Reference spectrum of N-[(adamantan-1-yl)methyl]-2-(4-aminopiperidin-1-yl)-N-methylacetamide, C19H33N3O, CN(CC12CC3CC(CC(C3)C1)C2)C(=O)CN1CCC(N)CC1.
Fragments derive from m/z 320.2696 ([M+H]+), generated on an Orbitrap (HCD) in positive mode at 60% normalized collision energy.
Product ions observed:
strong (>30%): 70.0648 [C4H8N+]
medium (5-30%): 44.0493 [C2H6N+] 96.0804 [C6H10N+] 113.1070 [C6H13N2+] 149.1322 [C11H17+]
weak (<5%): 98.0961 [C6H12N+] 192.1745 [C13H22N+]
